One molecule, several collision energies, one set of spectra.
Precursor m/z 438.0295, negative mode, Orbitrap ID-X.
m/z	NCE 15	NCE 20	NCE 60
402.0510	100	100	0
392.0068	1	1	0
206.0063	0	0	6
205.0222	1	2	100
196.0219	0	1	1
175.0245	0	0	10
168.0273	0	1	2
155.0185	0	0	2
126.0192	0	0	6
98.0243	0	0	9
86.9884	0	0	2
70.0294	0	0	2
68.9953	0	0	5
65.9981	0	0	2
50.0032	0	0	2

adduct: [M+Cl]-
formula: C13H11F6N3O5
name: Topilutamide
smiles: CC(O)(CNC(=O)C(F)(F)F)C(=O)Nc1ccc([N+](=O)[O-])c(C(F)(F)F)c1
